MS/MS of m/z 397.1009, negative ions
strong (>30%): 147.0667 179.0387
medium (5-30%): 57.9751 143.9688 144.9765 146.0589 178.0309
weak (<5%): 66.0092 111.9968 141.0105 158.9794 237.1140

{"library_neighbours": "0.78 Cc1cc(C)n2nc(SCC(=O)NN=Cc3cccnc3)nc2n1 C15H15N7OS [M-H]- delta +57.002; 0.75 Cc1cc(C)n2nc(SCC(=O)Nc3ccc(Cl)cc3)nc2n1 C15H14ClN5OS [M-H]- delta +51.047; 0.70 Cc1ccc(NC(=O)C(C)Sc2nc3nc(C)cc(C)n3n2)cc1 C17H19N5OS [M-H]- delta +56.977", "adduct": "[M-H]-", "formula": "C17H18N8S2", "fragments": "179.0387 C7H7N4S-, 178.0309 C7H6N4S-, 158.9794 C3H3N4S2-, 147.0667 C7H7N4-, 146.0589 C7H6N4-, 144.9765 C3H3N3S2-, 143.9688 C3H2N3S2-, 111.9968 C3H2N3S-", "groups": "thioether; benzene ring; pyrimidine", "smiles": "Cc1cc(C)n2nc(SCc3nnc(SCc4ccccc4)n3N)nc2n1", "instrument": "Orbitrap ID-X", "collision_energy": "NCE 60"}
